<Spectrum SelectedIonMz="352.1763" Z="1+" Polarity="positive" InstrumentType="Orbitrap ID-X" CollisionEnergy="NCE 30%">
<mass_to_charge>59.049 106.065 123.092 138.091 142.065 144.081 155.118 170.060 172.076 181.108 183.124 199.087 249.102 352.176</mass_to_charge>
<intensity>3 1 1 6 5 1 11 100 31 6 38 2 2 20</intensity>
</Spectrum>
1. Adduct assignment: [M+H]+
2. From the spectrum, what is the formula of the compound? C19H21N5O2
3. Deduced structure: COCCn1nnc2c1CCN(C(=O)c1cnc3ccccc3c1C)C2
